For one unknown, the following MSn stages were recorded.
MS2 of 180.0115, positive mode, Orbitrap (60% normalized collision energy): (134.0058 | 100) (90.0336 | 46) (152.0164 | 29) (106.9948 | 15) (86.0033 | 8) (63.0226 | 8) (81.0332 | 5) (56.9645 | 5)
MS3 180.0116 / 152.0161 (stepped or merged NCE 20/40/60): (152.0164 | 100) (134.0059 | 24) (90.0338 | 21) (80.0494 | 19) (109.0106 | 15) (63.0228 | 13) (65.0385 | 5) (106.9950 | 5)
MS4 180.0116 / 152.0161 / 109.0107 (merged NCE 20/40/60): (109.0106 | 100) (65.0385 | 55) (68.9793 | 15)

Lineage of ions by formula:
C8H6NO2S+, minus CO gives C7H6NOS+, minus CHNO gives C6H5S+
Precursor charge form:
[M+H]+
Neutral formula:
C8H5NO2S
In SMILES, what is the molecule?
c1cccc2nc(C(=O)O)sc12
Name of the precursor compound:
Benzothiazole-2-carboxylic acid
